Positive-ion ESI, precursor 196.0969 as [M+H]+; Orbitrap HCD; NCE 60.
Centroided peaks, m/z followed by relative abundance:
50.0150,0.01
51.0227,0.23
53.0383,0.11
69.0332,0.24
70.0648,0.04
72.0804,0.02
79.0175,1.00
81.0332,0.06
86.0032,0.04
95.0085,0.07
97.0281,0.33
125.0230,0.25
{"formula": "C10H13NO3", "smiles": "O=C(O)c1ccc(CN2CCCC2)o1"}
